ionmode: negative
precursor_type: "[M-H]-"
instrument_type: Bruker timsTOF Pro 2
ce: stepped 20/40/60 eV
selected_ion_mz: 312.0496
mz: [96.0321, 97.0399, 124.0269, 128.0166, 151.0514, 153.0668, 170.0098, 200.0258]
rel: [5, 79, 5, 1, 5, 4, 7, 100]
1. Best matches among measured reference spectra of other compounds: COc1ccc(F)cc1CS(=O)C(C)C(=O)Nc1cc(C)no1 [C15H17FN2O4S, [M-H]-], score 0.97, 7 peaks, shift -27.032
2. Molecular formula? C12H15N3O3S2
3. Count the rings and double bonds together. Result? 7
4. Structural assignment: Cc1cc(NC(=O)C(C)S(=O)Cc2csc(C)n2)on1
